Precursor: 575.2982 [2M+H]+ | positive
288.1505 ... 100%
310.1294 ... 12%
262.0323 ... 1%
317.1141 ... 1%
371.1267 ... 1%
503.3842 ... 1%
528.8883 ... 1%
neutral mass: 287.1445
formula: C13H19F2N3O2
instrument: Bruker timsTOF Pro 2
collision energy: 40 eV
ccs: 238.8
